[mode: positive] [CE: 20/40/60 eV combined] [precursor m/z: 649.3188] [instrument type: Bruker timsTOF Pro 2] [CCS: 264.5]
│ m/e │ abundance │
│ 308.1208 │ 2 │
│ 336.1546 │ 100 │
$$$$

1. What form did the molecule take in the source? [2M+Na]+
2. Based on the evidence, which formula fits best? C15H19N7O
3. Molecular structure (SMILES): O=C(NC1(c2nnc[nH]2)CCC1)c1ccnc(N2CCCC2)n1
4. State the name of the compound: 2-(pyrrolidin-1-yl)-N-[1-(4H-1,2,4-triazol-3-yl)cyclobutyl]pyrimidine-4-carboxamide
